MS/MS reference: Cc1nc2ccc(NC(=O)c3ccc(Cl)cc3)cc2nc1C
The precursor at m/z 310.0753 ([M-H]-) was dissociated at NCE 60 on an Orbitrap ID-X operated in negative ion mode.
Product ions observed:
TALL (30-100%): 41.9981 [CNO-] 111.0004 [C6H4Cl-] 198.0674 [C11H8N3O-]
MEDIUM (5-30%): 173.0720 310.0764 [C17H13ClN3O-]
SHORT (0-5%): 154.9904 170.0724 [C10H8N3-] 172.0516
